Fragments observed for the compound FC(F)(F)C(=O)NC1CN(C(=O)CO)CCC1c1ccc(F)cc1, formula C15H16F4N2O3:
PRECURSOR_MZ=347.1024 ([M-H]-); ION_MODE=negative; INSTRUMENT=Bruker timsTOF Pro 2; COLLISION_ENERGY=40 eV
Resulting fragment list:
68.9958 100
219.0945 47
83.0251 10
221.1155 4
82.0178 2
172.0616 2
Collision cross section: 172.1
